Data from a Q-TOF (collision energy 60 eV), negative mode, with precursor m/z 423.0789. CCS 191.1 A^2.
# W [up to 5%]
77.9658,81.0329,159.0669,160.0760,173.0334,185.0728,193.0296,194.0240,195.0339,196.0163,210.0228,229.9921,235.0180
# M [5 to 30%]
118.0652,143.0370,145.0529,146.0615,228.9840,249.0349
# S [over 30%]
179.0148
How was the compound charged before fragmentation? [M-H]-
What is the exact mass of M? 424.0860
Which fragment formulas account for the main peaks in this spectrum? 228.9840 C8H6ClN2O2S-; 146.0615 C9H8NO-; 118.0652 C8H8N-
The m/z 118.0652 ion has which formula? C8H8N-
Chemical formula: C19H21ClN2O5S
Total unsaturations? 10
What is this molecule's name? 6-chloro-7-{[3-(5-ethylfuran-2-yl)morpholin-4-yl]sulfonyl}-1,2,3,4-tetrahydroquinolin-2-one
Identify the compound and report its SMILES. C1CC(=O)Nc2cc(S(=O)(=O)N3CCOCC3c3ccc(CC)o3)c(Cl)cc21
